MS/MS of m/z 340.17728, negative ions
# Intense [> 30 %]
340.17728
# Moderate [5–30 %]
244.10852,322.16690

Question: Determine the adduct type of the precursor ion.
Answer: [M-H]-
Question: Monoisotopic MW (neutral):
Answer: 341.1852
Question: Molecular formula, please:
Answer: C18H23N5O2
Question: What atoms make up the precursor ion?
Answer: C18H22N5O2-
Question: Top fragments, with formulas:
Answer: 322.16690 C18H20N5O-; 244.10852 C13H14N3O2-
Question: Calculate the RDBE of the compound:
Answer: 10
Question: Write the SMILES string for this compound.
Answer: Cc1cc(C(=O)Nc2ccc(C(N)=O)c(N3CCCCC3)c2)n(C)n1
Question: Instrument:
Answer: Orbitrap ID-X
Question: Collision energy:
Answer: NCE 20%
